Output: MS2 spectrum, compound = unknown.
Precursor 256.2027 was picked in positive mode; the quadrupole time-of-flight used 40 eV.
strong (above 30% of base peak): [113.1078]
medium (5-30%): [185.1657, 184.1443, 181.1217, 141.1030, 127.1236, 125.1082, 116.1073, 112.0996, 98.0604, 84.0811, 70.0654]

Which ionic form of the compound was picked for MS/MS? [M+H]+
Suggest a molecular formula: C13H25N3O2
In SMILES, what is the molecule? C(O)C(CC)N1CCN(C2CCN(C)C2=O)CC1
